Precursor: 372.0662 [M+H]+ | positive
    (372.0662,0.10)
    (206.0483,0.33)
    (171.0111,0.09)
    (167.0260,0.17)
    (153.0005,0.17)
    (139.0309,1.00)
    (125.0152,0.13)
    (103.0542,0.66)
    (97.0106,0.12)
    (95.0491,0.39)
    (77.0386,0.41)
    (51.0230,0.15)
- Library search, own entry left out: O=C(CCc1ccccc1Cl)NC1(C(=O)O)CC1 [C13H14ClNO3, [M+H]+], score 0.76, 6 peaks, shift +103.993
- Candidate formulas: C10H16ClF5N3O2P (+0.1 ppm), C16H18ClNO5S (-1.3 ppm), C11H15F2N3O7S (-2.6 ppm), C13H13N3O10 (-3.2 ppm); 76 CHNOPSFCl formulas within 5 ppm
- Which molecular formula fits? C16H18ClNO5S
- Identify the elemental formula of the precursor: C16H19ClNO5S+
- Product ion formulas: 206.0483 C7H12NO4S+, 139.0309 C8H8Cl+, 103.0542 C8H7+, 95.0491 C6H7O+, 77.0386 C6H5+
- How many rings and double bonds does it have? 8
- 2D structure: O=C(O)C1CCS(=O)(=O)C12CN(C(=O)CCc1ccccc1Cl)C2
- Instrument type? Orbitrap ID-X, MSn scans merged into one pseudo-MS2
- Collision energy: NCE 20/30/40/60 merged
